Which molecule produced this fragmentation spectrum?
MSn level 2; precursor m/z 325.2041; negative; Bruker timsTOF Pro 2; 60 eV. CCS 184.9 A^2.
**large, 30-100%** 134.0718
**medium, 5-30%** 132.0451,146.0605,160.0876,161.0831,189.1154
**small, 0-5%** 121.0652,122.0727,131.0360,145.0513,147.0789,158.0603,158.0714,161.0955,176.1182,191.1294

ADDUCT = [M-H]-
PRECURSOR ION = C19H25N4O-
FORMULA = C19H26N4O
SMILES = COc1cc(CN2CCCC(c3n[nH]c(C4CC4)n3)C2)ccc1C
